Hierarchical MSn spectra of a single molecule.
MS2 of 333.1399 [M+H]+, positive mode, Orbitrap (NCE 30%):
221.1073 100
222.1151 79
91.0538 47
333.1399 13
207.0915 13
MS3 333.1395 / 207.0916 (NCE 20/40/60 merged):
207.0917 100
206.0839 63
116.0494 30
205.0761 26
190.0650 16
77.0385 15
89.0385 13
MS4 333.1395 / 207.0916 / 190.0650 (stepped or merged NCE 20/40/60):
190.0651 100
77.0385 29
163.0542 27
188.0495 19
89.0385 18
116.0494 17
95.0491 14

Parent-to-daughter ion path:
C21H18FN2O+, minus C7H7FO gives C14H11N2+, minus H3N gives C14H8N+
Q: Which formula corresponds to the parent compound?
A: C21H17FN2O
Q: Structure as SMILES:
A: Fc1ccc(OCc2nc3ccccc3n2Cc2ccccc2)cc1
